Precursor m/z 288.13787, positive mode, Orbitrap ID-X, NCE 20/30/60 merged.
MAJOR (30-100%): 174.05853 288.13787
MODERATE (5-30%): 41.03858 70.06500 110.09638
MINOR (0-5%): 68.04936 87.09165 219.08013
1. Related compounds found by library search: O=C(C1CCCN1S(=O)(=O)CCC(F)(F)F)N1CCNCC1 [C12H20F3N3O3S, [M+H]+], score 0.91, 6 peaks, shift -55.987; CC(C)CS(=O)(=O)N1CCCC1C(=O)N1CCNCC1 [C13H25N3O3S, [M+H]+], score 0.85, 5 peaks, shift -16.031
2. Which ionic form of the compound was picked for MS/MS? [M+H]+
3. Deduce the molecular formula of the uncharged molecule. C12H21N3O3S
4. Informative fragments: 70.06500 = pyrrolinium (proline/pyrrolidine immonium)
5. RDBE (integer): 4
6. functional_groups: amide; secondary amine; sulfonamide; piperazine; pyrrolidine
7. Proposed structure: C1CCN(S(=O)(=O)C2CC2)C1C(=O)N1CCNCC1
